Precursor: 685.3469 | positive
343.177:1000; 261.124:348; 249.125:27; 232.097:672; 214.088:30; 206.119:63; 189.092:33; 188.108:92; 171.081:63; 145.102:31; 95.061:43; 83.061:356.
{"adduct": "[2M+H]+", "neutral_mass": "342.1692", "formula": "C18H22N4O3", "fragments": "343.177 C18H23N4O3+; 232.097 C13H14NO3+; 83.061 C4H7N2+", "smiles": "c1(C2CCN(C(=O)NCc3c[nH]nc3C)CC2)ccccc1C(=O)O", "instrument": "Bruker timsTOF Pro 2", "collision_energy": "20/40/60 eV combined", "ccs": "247.5"}
